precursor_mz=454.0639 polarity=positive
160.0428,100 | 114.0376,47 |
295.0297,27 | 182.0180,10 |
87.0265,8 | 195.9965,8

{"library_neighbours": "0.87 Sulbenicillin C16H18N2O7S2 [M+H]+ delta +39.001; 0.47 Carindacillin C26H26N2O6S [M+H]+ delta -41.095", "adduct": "[M+H]+", "neutral_mass": "453.0561", "formula": "C19H17ClFN3O5S", "fragments": "160.0428 C6H10NO2S+, 114.0376 C5H8NS+, 87.0265 C4H7S+", "class": "Organic acids and derivatives > Carboxylic acids and derivatives > Amino acids, peptides, and analogues", "smiles": "Cc1onc(-c2c(F)cccc2Cl)c1C(=O)NC1C(=O)N2C1SC(C)(C)C2C(=O)O", "name": "Flucloxacillin", "instrument": "Orbitrap ID-X", "collision_energy": "NCE 15/20/60 merged"}
